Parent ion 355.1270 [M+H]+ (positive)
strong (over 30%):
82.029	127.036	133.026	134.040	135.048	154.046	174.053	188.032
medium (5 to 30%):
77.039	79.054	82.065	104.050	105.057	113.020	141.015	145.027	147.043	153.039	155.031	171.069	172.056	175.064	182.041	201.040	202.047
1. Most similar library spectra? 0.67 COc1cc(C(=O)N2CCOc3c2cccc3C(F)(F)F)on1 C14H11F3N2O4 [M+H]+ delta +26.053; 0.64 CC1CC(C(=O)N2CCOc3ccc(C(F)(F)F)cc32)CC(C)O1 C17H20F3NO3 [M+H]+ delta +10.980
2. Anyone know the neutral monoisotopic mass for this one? 354.1191
3. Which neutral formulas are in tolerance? C17H17F3N2O3 (+1.7 ppm), C13H16F2N8S (+3.0 ppm), C15H28ClO3PS (+3.4 ppm), C13H23ClF4O4 (-6.7 ppm), C12H24ClN4O4P (-7.5 ppm); 95 CHNOPSFCl formulas within 10 ppm
4. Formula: C17H17F3N2O3
5. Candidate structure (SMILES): Cc1noc(C(C)C)c1C(=O)N1CCOc2c1cccc2C(F)(F)F
6. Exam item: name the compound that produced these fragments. 4-[3-methyl-5-(propan-2-yl)-1,2-oxazole-4-carbonyl]-8-(trifluoromethyl)-3,4-dihydro-2H-1,4-benzoxazine
7. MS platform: Bruker timsTOF Pro 2
8. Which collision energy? 60 eV
9. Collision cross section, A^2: 175.6
